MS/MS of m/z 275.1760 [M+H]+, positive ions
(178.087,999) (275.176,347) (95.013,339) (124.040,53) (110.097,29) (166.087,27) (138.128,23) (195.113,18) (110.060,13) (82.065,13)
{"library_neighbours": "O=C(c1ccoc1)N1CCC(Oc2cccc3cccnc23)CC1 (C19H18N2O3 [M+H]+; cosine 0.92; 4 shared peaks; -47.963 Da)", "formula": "C16H22N2O2", "precursor_ion": "C16H23N2O2+", "fragments": "178.087 C10H12NO2+, 124.040 C6H6NO2+, 95.013 C5H3O2+", "rdbe": "7", "smiles": "C#CC(CCC)NC1CCN(C(=O)c2ccoc2)CC1", "instrument": "Bruker timsTOF Pro 2", "collision_energy": "20 eV", "ccs": "163.1"}
